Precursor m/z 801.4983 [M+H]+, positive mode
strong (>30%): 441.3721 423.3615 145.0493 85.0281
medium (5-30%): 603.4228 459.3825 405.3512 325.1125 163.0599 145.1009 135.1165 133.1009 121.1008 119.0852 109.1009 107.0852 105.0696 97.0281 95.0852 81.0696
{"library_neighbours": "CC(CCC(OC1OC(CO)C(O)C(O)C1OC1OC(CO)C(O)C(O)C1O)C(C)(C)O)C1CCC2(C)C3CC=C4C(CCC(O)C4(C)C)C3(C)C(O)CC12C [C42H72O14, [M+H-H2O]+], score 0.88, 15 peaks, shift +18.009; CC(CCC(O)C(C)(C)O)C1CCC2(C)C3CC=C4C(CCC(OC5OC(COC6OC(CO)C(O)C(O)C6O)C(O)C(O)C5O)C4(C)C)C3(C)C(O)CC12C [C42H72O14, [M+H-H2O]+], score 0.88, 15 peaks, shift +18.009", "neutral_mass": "800.4922", "formula": "C42H72O14", "fragments": "459.3825 C30H51O3+, 441.3721 C30H49O2+, 423.3615 C30H47O+, 405.3512 C30H45+, 163.0599 C6H11O5+, 145.0493 C6H9O4+, 95.0852 C7H11+, 85.0281 C4H5O2+", "class": "Lipids and lipid-like molecules > Steroids and steroid derivatives", "smiles": "CC(CCC(OC1OC(COC2OC(CO)C(O)C(O)C2O)C(O)C(O)C1O)C(C)(C)O)C1CCC2(C)C3CC=C4C(CCC(O)C4(C)C)C3(C)C(O)CC12C", "name": "Mogroside IIA1", "instrument": "Orbitrap ID-X, MSn scans merged into one pseudo-MS2", "collision_energy": "stepped or merged NCE 15/20/40/60"}
